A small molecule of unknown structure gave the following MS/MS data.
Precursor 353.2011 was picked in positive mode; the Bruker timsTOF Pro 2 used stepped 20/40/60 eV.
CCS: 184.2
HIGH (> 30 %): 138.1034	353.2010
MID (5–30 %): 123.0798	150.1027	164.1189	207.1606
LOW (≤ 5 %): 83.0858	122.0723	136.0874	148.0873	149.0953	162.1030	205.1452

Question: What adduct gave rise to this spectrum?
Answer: [M+H]+
Question: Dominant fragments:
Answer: 207.1606 C11H19N4+; 164.1189 C9H14N3+; 138.1034 C7H12N3+
Question: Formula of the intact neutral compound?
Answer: C17H28N4O2S
Question: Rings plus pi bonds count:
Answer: 6
Question: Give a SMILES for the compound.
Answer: CC(C)c1ccnc(N2CCN(S(=O)(=O)CC3CCCC3)CC2)n1
